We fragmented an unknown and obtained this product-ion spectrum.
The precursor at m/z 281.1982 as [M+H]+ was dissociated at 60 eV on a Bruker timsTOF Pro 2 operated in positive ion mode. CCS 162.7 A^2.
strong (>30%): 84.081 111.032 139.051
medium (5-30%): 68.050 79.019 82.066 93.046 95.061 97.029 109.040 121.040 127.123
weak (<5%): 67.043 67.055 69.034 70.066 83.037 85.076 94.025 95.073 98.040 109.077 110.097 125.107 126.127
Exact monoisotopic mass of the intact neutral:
280.1899
Give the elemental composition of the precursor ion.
C14H25N4O2+
Main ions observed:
139.051 C6H7N2O2+; 95.061 C5H7N2+; 84.081 C5H10N+
Assign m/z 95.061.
C5H7N2+
Q: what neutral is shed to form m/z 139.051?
C8H18N2
Best-fit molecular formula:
C14H24N4O2
Rings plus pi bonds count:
5
Present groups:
carboxylic acid, secondary amine, tertiary amine, pyrrolidine, pyrazole
Q: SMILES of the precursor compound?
CC1CN(C(C)C)CC1NCc1cc(C(=O)O)nn1C
